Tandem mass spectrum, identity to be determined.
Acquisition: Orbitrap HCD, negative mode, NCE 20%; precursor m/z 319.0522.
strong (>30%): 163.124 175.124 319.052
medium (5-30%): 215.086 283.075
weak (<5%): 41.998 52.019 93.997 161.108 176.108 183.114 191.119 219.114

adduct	[M-H]-
precursor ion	C12H16ClN2O4S-
neutral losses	ClH (hydrogen chloride) to 283.075
formula	C12H17ClN2O4S
groups	amide; sulfonamide; piperidine; furan; aryl chloride
smiles	Clc1oc(S(N)(=O)=O)cc1C(=O)N1CCCC(CC)C1
